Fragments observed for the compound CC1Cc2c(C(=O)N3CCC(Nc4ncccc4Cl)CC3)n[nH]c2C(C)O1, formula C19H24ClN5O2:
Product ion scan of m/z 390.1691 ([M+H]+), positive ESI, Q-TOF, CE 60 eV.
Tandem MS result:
abundant (>30%): [135.0562 [C7H7N2O+] 179.0820 [C9H11N2O2+]]
low abundance (<5%): [67.0190 [C4H3O+]]
